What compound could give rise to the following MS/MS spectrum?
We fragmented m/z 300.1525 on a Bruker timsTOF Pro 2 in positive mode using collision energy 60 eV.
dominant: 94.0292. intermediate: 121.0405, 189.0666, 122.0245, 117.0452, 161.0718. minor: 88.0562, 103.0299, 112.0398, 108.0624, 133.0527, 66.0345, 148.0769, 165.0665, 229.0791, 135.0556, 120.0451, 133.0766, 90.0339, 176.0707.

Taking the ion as [M+H]+, the neutral mass is 300.1525 - 1.0073 = 299.1452 Da.
With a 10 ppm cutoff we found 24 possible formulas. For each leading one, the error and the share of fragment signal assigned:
C15H23FNO2P +0.6 ppm, 94%
C9H17N9O3 -0.7 ppm, 94%
C14H19F2N3O2 +2.3 ppm, 96%
The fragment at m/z 88.0562 argues against C9H17N9O3, since only C14H19F2N3O2 gives a fit, namely C4H7FN+.
Chosen: C14H19F2N3O2. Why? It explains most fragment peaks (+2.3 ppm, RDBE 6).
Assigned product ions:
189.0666 C10H9N2O2+, loss of C4H11F2N
122.0245 C6H4NO2+, loss of C8H16F2N2
117.0452 C7H5N2+, loss of C7H15F2NO2
94.0292 C5H4NO+, loss of C9H16F2N2O
88.0562 C4H7FN+, loss of C10H13FN2O2
Possible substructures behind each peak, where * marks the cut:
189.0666 *C(CC)CN(*)C(=O)c1cccc(=O)[nH]1
122.0245 *C(=O)c1cccc(=O)[nH]1
94.0292 *c1cccc(=O)[nH]1
Compound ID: 6-[4-(2,2-difluoroethyl)-3-ethylpiperazine-1-carbonyl]-1,2-dihydropyridin-2-one; molecular formula C14H19F2N3O2; SMILES FC(F)CN1CCN(C(=O)c2cccc(=O)[nH]2)CC1CC
